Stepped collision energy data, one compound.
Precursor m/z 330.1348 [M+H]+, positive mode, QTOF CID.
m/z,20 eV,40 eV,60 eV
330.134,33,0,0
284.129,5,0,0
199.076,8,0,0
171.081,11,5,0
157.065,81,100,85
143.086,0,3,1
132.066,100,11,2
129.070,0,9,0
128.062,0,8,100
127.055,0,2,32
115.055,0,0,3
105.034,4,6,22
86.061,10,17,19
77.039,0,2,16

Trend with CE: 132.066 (C5H10NO3+) dominant early, 128.062 (C10H8+) dominant late.
Note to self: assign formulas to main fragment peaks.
171.081 C12H11O+; 157.065 C11H9O+; 132.066 C5H10NO3+; 128.062 C10H8+; 127.055 C10H7+; 105.034 C7H5O+; 86.061 C4H8NO+; 77.039 C6H5+
Which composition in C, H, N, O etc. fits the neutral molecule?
C18H19NO5
Output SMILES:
O=C(O)C1CN(C(=O)CCc2ccc(-c3ccccc3)o2)CCO1
